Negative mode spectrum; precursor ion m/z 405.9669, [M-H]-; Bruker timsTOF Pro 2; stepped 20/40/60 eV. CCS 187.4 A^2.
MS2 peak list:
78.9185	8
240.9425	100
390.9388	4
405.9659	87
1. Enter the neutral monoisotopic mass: 406.9739
2. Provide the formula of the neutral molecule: C16H11BrFN3O2S
3. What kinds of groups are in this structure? amide; methoxy; benzene ring; aryl fluoride; aryl bromide
4. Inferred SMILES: n1sc(NC(=O)c2cc(F)cc(Br)c2)nc1-c1ccc(OC)cc1
5. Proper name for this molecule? 3-bromo-5-fluoro-N-[3-(4-methoxyphenyl)-1,2,4-thiadiazol-5-yl]benzamide
